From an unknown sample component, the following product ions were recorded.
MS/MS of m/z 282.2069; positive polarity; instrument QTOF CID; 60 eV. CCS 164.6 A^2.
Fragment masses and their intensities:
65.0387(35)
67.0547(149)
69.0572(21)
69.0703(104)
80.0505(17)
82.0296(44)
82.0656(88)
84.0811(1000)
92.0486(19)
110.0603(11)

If [M+H]+ is correct, the neutral compound is 282.2069 - 1.0073 = 281.1996 Da.
8 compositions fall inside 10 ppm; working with C16H27NO3 (+1.9 ppm; RDBE 4).
Observed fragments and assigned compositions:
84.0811 C5H10N+, loss of C11H18O3; tetrahydropyridinium (piperidine type)
82.0656 C5H8N+, loss of C11H20O3
82.0296 C4H4NO+, loss of C12H24O2
69.0703 C5H9+, loss of C11H19NO3
67.0547 C5H7+, loss of C11H21NO3
65.0387 C5H5+, loss of C11H23NO3
Cleaved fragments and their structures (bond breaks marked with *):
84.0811 *C1CCN(*)CC1
82.0656 *C1CCN(*)CC1
69.0703 *CC1CCC1
67.0547 *CC1CCC1
Formula C16H27NO3 - structure O=C(CC1CCC1)N1CCC(OCC2CCOC2)CC1.
